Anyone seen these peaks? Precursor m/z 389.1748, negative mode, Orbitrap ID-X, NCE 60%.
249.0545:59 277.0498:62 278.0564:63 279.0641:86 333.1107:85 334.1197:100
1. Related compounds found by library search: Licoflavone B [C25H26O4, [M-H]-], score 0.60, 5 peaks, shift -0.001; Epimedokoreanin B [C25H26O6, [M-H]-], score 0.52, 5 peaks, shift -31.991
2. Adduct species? [M-H]-
3. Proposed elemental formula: C25H26O4
4. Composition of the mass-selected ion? C25H25O4-
5. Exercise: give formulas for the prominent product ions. 334.1197 C21H18O4-; 333.1107 C21H17O4-; 279.0641 C17H11O4-; 278.0564 C17H10O4-; 277.0498 C17H9O4-
6. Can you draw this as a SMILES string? CC(C)=CCc1cc(-c2coc3c(CC=C(C)C)c(O)ccc3c2=O)ccc1O
7. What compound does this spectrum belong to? Erysubin f
8. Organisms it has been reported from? Erythrina poeppigiana, Erythrina variegata and 3 more
